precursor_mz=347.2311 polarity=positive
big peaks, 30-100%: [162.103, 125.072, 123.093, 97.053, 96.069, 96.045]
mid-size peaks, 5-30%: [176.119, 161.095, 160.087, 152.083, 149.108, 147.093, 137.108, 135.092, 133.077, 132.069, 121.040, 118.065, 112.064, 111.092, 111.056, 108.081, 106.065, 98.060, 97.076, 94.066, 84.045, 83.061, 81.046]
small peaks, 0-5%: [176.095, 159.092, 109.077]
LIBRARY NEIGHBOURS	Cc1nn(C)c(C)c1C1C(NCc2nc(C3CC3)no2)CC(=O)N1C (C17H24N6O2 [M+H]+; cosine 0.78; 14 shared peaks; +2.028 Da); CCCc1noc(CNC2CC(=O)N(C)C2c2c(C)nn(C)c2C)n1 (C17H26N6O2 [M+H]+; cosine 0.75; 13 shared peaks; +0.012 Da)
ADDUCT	[M+H]+
NEUTRAL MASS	346.2230
CANDIDATE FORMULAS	C16H26N8O (+2.5 ppm), C20H30N2O3 (-5.3 ppm), C18H35ClN2S (+8.3 ppm), C17H31FN2O4 (-8.6 ppm); 17 CHNOPSFCl formulas within 10 ppm
FORMULA	C16H26N8O
PRECURSOR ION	C16H27N8O+
SMILES	CCCn1nnnc1CNC1CC(=O)N(C)C1c1c(C)nn(C)c1C
INSTRUMENT	Bruker timsTOF Pro 2
COLLISION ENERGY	60 eV
CCS	178.8
